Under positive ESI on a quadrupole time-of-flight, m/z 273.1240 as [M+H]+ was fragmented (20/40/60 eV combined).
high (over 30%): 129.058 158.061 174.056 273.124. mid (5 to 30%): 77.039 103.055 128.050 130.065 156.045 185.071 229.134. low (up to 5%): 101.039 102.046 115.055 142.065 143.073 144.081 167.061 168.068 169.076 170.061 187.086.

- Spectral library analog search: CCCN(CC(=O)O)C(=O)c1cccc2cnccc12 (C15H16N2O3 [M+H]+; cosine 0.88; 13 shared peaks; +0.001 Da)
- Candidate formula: C15H16N2O3
- Annotated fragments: 158.061 C10H8NO+; 156.045 C10H6NO+; 130.065 C9H8N+; 129.058 C9H7N+; 128.050 C9H6N+
- Please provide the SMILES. O=C(c1cccc2ccncc12)N(CCC)CC(=O)O
